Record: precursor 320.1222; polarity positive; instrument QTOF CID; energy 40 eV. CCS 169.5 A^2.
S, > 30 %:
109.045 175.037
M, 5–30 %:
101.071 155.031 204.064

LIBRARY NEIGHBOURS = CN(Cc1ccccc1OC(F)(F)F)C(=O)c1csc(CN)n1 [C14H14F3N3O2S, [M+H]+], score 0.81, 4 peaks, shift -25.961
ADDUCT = [M+H]+
FORMULA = C13H16F3N3O3
FRAGMENTS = 204.064 C9H9F3NO+, 175.037 C8H6F3O+, 101.071 C4H9N2O+
NAME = 2-[(carbamoylmethyl)(methyl)amino]-N-{[2-(trifluoromethoxy)phenyl]methyl}acetamide
SMILES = CN(CC(N)=O)CC(=O)NCc1ccccc1OC(F)(F)F
